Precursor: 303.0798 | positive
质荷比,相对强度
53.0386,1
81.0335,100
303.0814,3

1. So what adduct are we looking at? [M+H]+
2. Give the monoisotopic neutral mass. 302.0725
3. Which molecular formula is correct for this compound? C15H14N2O3S
4. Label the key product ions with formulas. 81.0335 C5H5O+
5. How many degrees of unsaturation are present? 10
6. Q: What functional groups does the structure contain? amide, methoxy, benzene ring, furan, thiazole
7. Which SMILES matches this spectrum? COc1ccc2sc(N(Cc3ccco3)C(C)=O)nc2c1
8. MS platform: Orbitrap ID-X
9. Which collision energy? NCE 20
